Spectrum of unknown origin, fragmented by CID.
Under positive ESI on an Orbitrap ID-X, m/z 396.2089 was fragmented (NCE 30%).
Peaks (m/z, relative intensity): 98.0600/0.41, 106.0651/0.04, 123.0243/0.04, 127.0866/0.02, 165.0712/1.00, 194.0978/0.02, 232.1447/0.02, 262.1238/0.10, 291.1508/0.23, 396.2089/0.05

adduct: [M+H]+
formula: C23H26FN3O2
class: Carbonyl compounds
name: spiperone
smiles: O=C(CCCN1CCC2(CC1)C(=O)NCN2c1ccccc1)c1ccc(F)cc1
